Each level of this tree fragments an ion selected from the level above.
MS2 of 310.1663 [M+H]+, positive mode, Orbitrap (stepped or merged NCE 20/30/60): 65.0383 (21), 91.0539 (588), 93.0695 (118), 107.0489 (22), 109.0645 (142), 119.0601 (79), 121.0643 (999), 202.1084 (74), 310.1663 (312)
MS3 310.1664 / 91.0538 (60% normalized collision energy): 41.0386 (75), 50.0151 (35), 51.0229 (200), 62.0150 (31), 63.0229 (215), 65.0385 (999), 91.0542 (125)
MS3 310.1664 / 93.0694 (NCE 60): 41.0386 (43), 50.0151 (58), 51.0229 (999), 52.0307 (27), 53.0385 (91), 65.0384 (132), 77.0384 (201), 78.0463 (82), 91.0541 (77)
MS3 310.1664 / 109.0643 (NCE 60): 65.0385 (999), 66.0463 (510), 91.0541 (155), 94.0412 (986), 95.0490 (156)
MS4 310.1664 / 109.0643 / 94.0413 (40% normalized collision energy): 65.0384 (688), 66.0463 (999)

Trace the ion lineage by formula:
C17H20N5O+, minus C10H13N5O gives C7H7+
C17H20N5O+, minus C10H11N5O gives C7H9+
C17H20N5O+, minus C10H11N5 gives C7H9O+, minus CH3 gives C6H6O+
FORMULA	C17H19N5O
SMILES	COc1ccccc1CNc1cc(-n2nc(C)cc2C)ncn1
